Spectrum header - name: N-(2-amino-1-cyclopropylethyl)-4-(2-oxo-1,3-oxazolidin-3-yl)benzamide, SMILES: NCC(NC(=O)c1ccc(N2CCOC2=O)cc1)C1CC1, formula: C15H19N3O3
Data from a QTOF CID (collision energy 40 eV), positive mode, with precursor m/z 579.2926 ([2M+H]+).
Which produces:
>30%: 273.1223 [C15H17N2O3+]
5-30%: 190.0486 [C10H8NO3+] / 190.0529
